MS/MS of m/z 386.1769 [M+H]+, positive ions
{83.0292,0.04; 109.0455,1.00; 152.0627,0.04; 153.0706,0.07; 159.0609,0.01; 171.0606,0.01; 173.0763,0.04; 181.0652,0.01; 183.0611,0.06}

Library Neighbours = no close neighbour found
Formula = C22H24FNO4
Fragments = 183.0611 C13H8F+; 173.0763 C12H10F+; 109.0455 C7H6F+
Rdbe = 11
Smiles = CCOC(=O)C1CCN(C(=O)c2cccc(OCc3ccc(F)cc3)c2)CC1
Instrument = Bruker timsTOF Pro 2
Collision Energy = 60 eV
Ccs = 193.6
